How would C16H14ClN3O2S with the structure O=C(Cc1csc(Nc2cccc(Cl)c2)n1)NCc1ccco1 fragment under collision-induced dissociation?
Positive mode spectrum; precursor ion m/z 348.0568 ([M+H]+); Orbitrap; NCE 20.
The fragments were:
81.033 (100) <C5H5O+>; 223.009 (4) <C10H8ClN2S+>; 251.004 (2) <C11H8ClN2OS+>; 280.031 (15) <C12H11ClN3OS+>; 303.035 (16); 331.030 (3) <C16H12ClN2O2S+>; 348.056 (24) <C16H15ClN3O2S+>
